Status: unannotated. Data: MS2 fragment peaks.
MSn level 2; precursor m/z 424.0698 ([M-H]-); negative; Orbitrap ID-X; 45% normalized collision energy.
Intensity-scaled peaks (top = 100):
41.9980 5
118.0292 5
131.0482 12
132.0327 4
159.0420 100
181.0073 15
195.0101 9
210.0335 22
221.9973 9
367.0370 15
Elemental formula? C17H14F3N5O3S. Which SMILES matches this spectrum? Cn1nnnc1-c1cccc(S(=O)(=O)NC(=O)Cc2ccc(C(F)(F)F)cc2)c1.
